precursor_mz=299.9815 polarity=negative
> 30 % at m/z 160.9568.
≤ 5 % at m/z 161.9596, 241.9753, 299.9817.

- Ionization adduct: [M-H]-
- Possible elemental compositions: C10H8Cl2F3NO2 (+1.2 ppm), C6H3F4N5O3S (-1.6 ppm), C8HF2N5O6 (-2.4 ppm), C16H3ClF3N (-6.1 ppm), C6H12ClF3NO3PS (-9.4 ppm); 51 CHNOPSFCl formulas within 10 ppm
- Best-fit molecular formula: C10H8Cl2F3NO2
- Determine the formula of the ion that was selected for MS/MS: C10H7Cl2F3NO2-
- Which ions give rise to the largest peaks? 160.9568 C6H3Cl2O-
- Which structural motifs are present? amide, benzene ring, trifluoromethyl, aryl chloride
- SMILES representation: O=C(COc1cc(Cl)ccc1Cl)NCC(F)(F)F
- Instrument: Bruker timsTOF Pro 2
- CE: 20 eV
- Collision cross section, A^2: 157.5
